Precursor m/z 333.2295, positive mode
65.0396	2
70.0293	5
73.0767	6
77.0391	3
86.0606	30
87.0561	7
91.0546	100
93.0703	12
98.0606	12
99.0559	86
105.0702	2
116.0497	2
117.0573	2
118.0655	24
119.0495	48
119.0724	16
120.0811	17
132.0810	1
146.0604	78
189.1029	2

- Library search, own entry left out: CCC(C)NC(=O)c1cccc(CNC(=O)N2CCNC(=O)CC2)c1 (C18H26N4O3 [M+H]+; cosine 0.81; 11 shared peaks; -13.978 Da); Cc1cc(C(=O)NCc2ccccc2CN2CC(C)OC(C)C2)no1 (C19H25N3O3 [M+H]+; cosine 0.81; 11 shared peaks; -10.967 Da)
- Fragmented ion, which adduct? [M+H]+
- Candidate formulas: C18H28N4O2 (+3.0 ppm), C13H28F4N4O (+6.9 ppm), C13H26F2N8 (-7.9 ppm); 14 CHNOPSFCl formulas within 10 ppm
- Neutral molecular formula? C18H28N4O2
- Which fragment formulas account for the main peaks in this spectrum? 146.0604 C9H8NO+; 120.0811 C8H10N+; 119.0724 C8H9N+; 119.0495 C8H7O+; 118.0655 C8H8N+; 99.0559 C4H7N2O+; 91.0546 C7H7+; 86.0606 C4H8NO+
- Characteristic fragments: 91.0546 = benzyl/tropylium
- What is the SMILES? CCN(CC)Cc1ccc(CNC(=O)N2CCNC(=O)CC2)cc1
- MS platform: Bruker timsTOF Pro 2
- Which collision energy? 60 eV
- CCS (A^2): 173.0
